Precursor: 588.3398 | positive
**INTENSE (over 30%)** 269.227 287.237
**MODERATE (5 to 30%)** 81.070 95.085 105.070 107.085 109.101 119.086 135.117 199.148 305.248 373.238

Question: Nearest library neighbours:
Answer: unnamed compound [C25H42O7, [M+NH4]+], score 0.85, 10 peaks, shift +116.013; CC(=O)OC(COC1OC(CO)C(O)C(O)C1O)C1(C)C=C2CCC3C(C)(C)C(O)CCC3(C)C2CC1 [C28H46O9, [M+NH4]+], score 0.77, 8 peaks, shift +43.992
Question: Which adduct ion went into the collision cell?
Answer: [M+NH4]+
Question: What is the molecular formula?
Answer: C29H46O11
Question: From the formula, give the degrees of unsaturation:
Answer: 7
Question: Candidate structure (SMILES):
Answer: OC1C(O)C(CO)OC(OC2CC3C(C)(C)C(O)CCC3(C)C(CCC(C)=CCOC(=O)CC(=O)O)C2=C)C1O
Question: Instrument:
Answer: Orbitrap ID-X, MSn scans merged into one pseudo-MS2
Question: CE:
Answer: merged NCE 15/20/40/60
